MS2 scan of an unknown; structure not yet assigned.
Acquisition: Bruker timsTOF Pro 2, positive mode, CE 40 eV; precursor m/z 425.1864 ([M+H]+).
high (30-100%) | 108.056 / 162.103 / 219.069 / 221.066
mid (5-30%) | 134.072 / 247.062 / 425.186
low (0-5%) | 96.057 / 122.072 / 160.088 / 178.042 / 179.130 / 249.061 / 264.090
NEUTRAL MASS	424.1778
PRECURSOR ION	C22H26ClN6O+
FRAGMENTS	247.062 C13H12ClN2O+; 219.069 C12H12ClN2+; 162.103 C9H12N3+; 108.056 C5H6N3+
FORMULA	C22H25ClN6O
RDBE	13
GROUPS	amide; aniline nitrogen; benzene ring; piperidine; pyrazole; pyrimidine; aryl chloride
SMILES	Cc1nn(-c2ccc(Cl)cc2)c(C)c1CC(=O)NC1CCN(c2ncccn2)CC1
